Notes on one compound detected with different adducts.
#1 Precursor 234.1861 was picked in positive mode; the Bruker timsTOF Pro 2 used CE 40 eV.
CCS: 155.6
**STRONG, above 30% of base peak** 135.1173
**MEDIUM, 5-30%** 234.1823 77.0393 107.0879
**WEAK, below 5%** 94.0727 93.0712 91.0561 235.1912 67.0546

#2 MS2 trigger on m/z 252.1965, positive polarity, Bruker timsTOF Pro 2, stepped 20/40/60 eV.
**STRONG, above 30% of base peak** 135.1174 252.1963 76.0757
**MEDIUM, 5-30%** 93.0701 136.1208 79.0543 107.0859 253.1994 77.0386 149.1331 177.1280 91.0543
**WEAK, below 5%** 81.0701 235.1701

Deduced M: 251.1894 from 234.1861 as [M+H-H2O]+; 251.1892 from 252.1965 as [M+H]+.
1. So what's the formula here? C15H25NO2
2. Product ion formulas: from the [M+H-H2O]+ precursor, 135.1173 C10H15+, 93.0712 C7H9+
3. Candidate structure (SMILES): C1C2CC3CC1CC(CC(=O)NCCCO)(C3)C2
